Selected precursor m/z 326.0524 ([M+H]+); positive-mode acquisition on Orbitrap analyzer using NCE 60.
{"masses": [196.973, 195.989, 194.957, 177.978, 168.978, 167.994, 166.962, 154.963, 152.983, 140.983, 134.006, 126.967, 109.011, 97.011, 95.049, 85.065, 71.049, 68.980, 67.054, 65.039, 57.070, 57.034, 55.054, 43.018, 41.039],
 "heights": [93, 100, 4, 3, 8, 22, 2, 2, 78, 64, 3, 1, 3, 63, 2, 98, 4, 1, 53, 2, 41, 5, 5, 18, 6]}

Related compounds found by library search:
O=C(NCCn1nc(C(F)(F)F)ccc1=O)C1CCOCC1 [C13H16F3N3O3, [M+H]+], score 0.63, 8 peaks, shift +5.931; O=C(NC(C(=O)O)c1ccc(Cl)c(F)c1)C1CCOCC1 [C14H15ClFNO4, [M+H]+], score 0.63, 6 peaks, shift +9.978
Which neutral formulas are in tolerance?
C13H13FN3O2PS (+0.3 ppm), C11H16FNO5S2 (-0.8 ppm), C14H15NO4S2 (+2.7 ppm), C17H6F3N3O (-3.6 ppm), C10H11F3N3O4P (+3.7 ppm); 40 CHNOPSFCl formulas within 5 ppm
Molecular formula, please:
C14H15NO4S2
Candidate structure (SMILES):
O=C(O)c1sc2ccsc2c1CNC(=O)C1CCCCO1
